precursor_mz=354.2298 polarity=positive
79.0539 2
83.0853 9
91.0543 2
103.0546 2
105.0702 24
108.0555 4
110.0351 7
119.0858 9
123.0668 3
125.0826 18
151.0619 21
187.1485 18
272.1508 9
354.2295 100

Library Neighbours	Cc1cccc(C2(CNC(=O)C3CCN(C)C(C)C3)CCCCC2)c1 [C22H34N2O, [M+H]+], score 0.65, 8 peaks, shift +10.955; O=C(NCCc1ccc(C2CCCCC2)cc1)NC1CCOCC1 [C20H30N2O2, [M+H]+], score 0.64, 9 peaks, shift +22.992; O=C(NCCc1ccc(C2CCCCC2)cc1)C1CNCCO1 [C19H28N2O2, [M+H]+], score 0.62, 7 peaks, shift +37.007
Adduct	[M+H]+
Formula	C20H27N5O
Precursor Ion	C20H28N5O+
Fragments	187.1485 C14H19+, 151.0619 C6H7N4O+, 105.0702 C8H9+
Diagnostic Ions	91.0543 = benzyl/tropylium
Smiles	O=C(NCCc1ccc(C2CCCCC2)cc1)N1CCn2ncnc2C1
Instrument	Bruker timsTOF Pro 2
Collision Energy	20/40/60 eV combined
Ccs	187.4
